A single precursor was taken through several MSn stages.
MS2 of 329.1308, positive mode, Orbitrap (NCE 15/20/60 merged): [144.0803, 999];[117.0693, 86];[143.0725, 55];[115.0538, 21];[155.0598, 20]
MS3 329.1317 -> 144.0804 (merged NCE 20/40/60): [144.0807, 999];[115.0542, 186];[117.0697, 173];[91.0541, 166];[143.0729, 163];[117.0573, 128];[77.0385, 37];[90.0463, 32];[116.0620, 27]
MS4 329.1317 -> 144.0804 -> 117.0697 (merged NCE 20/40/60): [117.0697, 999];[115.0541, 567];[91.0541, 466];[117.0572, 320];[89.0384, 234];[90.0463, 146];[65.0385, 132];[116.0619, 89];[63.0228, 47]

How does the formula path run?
C18H21N2O2S+ -(C8H11NO2S)-> C10H10N+ -(CHN)-> C9H9+
- Note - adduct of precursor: [M+H]+
- Which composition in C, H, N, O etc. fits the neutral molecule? C18H20N2O2S
- Give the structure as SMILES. Cc1ccc(S(=O)(=O)N(C)CCc2c[nH]c3ccccc23)cc1
